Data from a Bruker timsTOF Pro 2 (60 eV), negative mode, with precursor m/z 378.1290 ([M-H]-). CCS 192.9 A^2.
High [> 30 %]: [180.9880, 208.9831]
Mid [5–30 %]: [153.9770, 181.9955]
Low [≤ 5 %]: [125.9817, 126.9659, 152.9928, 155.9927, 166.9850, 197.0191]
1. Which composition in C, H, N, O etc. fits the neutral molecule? C18H22FN3O3S
2. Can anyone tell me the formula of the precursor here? C18H21FN3O3S-
3. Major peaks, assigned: 208.9831 C8H2FN2O2S-; 181.9955 C7H3FN2OS-; 180.9880 C7H2FN2OS-
4. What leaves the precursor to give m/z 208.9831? C10H19NO
5. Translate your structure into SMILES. O1CCN(C2CCCC2)C(C(=O)Nc2nc3c(OC)cc(F)cc3s2)C1
6. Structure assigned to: 4-cyclopentyl-N-(6-fluoro-4-methoxy-1,3-benzothiazol-2-yl)morpholine-3-carboxamide
